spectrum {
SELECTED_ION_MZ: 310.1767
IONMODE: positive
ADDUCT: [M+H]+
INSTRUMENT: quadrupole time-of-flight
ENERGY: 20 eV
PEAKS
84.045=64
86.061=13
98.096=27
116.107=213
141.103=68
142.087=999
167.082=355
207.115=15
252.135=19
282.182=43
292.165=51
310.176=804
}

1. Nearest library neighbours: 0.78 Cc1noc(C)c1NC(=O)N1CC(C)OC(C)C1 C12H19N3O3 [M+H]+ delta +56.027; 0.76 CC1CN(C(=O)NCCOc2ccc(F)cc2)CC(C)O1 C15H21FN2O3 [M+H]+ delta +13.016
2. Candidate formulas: C15H29ClFNS (+0.3 ppm), C15H23N3O4 (+1.8 ppm), C16H19N7 (-2.5 ppm), C13H28NO5P (-3.5 ppm), C13H28FN3S2 (-4.7 ppm); 21 CHNOPSFCl formulas within 10 ppm
3. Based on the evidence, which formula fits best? C15H23N3O4
4. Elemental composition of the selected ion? C15H24N3O4+
5. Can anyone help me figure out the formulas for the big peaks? 292.165 C15H22N3O3+, 282.182 C14H24N3O3+, 167.082 C8H11N2O2+, 142.087 C7H12NO2+, 141.103 C7H13N2O+, 116.107 C6H14NO+, 84.045 C4H6NO+
6. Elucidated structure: CC1CN(C(=O)C(=O)Nc2cc(C(C)(C)C)on2)CC(C)O1
